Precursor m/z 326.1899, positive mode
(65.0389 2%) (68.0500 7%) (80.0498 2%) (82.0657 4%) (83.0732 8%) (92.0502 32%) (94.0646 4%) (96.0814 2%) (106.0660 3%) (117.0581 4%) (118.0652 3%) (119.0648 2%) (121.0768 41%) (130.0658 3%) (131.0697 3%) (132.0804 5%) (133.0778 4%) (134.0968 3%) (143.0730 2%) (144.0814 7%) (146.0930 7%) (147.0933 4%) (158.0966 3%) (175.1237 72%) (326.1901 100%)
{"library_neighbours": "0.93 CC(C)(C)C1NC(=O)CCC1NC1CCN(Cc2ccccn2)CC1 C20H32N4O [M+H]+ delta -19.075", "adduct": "[M+H]+", "neutral_mass": "325.1824", "candidate_formulas": "C16H27N3O2S (+0.7 ppm), C17H28NO3P (+6.0 ppm), C13H31N3O2S2 (-9.7 ppm); 25 CHNOPSFCl formulas within 10 ppm", "formula": "C16H27N3O2S", "smiles": "CC(C)(CNC1CCN(Cc2ccccn2)CC1)S(C)(=O)=O", "name": "N-(2-methanesulfonyl-2-methylpropyl)-1-[(pyridin-2-yl)methyl]piperidin-4-amine", "instrument": "Bruker timsTOF Pro 2", "collision_energy": "20/40/60 eV combined", "ccs": "170.7"}
